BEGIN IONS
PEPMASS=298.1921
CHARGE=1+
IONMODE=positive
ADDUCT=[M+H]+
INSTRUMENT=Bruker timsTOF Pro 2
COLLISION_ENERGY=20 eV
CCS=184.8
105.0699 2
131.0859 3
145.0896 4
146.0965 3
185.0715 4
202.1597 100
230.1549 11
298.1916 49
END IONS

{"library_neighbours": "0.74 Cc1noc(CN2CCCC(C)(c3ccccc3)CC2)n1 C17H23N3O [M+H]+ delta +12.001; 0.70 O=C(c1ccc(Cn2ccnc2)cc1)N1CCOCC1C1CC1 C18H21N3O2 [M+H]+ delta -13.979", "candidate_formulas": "C18H23N3O (+2.4 ppm), C12H25F2N3O3 (-5.3 ppm), C15H27N3OS (-9.0 ppm); 15 CHNOPSFCl formulas within 10 ppm", "formula": "C18H23N3O", "smiles": "CC(C)CN(C(=O)c1ccc(Cn2ccnc2)cc1)C1CC1"}
